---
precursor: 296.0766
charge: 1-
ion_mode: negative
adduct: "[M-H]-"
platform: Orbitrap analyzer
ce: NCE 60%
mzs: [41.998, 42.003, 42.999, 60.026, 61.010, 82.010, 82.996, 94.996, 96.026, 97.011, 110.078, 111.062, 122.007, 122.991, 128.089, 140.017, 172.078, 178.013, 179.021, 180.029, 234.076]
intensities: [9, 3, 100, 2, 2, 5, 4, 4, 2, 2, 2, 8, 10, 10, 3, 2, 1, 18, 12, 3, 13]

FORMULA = C12H16BNO5S
DIAGNOSTIC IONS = 41.998 = cyanate
SMILES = O=C(O)CC1CCC(NC(=O)Cc2cccs2)B(O)O1
NAME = Vaborbactam
